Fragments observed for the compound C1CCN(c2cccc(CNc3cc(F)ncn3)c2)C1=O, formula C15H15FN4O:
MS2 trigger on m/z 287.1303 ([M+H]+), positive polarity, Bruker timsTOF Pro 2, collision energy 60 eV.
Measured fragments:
s (above 30% of base peak): [91.0547 [C7H7+]	117.0599	118.0659	119.0741	130.0661	131.0734	146.0972]
m (5-30%): [77.0395	79.0550	90.0468	103.0548	105.0706	128.0629 [C5H7FN3+]	129.0703 [C10H9+]	144.0813 [C10H10N+]	174.0922 [C11H12NO+]]
Collision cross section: 160.8
